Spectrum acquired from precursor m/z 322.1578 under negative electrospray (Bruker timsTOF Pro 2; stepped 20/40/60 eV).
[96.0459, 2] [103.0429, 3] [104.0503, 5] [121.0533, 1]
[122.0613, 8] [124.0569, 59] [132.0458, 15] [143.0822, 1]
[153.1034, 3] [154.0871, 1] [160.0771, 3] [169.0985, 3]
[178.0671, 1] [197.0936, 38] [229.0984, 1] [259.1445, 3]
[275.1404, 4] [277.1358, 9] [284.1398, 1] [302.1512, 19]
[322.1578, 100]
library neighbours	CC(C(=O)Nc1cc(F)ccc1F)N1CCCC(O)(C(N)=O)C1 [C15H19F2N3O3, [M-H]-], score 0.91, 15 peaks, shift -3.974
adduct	[M-H]-
formula	C16H22FN3O3
neutral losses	FH (hydrogen fluoride) to 302.1512
name	1-{1-[(2-fluoro-4-methylphenyl)carbamoyl]ethyl}-3-hydroxypiperidine-3-carboxamide
smiles	Cc1ccc(NC(=O)C(C)N2CCCC(O)(C(N)=O)C2)c(F)c1
